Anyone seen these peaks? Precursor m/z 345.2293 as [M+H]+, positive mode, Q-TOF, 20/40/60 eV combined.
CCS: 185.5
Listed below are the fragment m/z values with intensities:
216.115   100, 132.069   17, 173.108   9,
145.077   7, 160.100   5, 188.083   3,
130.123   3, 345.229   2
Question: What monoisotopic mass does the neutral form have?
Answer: 344.2212
Question: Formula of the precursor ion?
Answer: C19H29N4O2+
Question: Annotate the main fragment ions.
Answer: 216.115 C12H14N3O+, 173.108 C11H13N2+, 132.069 C8H8N2+
Question: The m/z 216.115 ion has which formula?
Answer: C12H14N3O+
Question: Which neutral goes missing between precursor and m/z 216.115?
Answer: C7H15NO
Question: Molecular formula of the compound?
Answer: C19H28N4O2
Question: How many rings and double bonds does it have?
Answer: 8
Question: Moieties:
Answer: methoxy, urea, benzene ring, piperidine, imidazole
Question: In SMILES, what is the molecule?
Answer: C1CN(C(=O)NCCc2nc3ccccc3n2CC)CC(OC)C1C
